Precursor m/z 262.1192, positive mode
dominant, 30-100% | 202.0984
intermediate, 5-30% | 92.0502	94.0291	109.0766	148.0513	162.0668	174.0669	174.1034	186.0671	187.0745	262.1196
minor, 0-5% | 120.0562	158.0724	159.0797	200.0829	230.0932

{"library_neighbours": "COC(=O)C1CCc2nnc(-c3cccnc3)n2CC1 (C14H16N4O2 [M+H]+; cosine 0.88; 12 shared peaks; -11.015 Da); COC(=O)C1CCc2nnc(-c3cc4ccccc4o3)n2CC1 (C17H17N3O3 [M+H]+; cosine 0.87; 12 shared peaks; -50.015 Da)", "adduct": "[M+H]+", "candidate_formulas": "C10H16FN3O4 (-2.1 ppm), C13H15N3O3 (+2.2 ppm), C11H17F2N3S (+3.1 ppm); 15 CHNOPSFCl formulas within 10 ppm", "formula": "C13H15N3O3", "fragments": "202.0984 C11H12N3O+, 174.1034 C10H12N3+, 148.0513 C7H6N3O+", "smiles": "COC(=O)C1CCc2nnc(-c3ccoc3)n2CC1", "instrument": "Bruker timsTOF Pro 2", "collision_energy": "40 eV", "ccs": "156.9"}
